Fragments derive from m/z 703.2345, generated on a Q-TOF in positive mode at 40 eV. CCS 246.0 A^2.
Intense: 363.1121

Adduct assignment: [2M+Na]+. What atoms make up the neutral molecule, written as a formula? C19H17FN2O3.
